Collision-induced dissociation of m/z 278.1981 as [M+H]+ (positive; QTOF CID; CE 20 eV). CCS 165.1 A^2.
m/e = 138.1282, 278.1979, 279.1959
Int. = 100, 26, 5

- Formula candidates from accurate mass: C14H23N5O (+2.0 ppm), C11H24FN5O2 (-2.1 ppm), C14H31NS2 (+3.7 ppm), C12H28N3O2P (-3.9 ppm), C13H27NO5 (+6.9 ppm); 6 CHNOPSFCl formulas within 10 ppm
- What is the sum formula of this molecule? C14H23N5O
- Assign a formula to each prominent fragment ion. 138.1282 C9H16N+
- Which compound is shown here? N-[(1-methyl-1H-1,2,3-triazol-4-yl)methyl]-decahydroisoquinoline-1-carboxamide
- In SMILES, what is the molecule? Cn1cc(CNC(=O)C2NCCC3CCCCC32)nn1
